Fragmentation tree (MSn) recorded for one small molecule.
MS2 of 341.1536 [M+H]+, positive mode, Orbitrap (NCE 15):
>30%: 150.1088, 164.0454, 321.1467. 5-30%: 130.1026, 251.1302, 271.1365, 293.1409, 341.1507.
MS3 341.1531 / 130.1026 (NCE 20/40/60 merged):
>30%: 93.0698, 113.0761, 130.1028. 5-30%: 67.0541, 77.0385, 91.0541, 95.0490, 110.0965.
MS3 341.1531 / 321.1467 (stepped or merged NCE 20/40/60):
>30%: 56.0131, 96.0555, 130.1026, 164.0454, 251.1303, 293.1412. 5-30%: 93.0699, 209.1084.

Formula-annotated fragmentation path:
C14H19F2N6O2+, minus C7H6FN5O2 gives C7H13FN+
C14H19F2N6O2+, minus FH gives C14H18FN6O2+
- Which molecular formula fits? C14H18F2N6O2
- Canonical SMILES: Cc1nc(Cn2cc(C(=O)NCC3CCC(F)(F)CC3)nn2)no1
